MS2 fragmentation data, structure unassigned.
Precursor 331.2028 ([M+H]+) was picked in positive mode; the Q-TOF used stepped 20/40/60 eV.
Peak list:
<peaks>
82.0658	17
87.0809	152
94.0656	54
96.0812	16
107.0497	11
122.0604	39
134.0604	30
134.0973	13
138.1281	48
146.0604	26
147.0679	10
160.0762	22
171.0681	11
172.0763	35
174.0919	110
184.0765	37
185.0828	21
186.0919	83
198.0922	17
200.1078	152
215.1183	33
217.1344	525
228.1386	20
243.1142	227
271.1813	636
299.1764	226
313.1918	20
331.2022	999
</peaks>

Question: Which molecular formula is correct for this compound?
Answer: C19H26N2O3
Question: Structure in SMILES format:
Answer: CCCC(OC)C(=O)N1CCC(c2nc3cccc(C)c3o2)CC1
